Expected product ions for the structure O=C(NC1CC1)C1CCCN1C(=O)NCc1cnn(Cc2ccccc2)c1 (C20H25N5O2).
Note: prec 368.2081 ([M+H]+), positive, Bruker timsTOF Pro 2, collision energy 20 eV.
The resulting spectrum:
70.0655 41 C4H8N+
91.0541 35 C7H7+
155.1188 225 C8H15N2O+
159.0906 26 C10H11N2+
171.0924 999 C11H11N2+
173.1059 32 C11H13N2+
181.0969 64 C9H13N2O2+
311.1475 35 C17H19N4O2+
CCS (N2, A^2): 197.9
